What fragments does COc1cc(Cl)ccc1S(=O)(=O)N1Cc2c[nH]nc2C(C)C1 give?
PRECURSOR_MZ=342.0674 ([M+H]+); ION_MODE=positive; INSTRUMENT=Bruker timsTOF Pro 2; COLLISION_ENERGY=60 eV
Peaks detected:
strong (>30%): 111.000 [C6H4Cl+] 109.076 [C6H9N2+] 125.987
medium (5-30%): 108.068 [C6H8N2+] 107.061 [C6H7N2+] 77.039 [C6H5+] 81.046 [C4H5N2+] 94.042
Collision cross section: 183.2
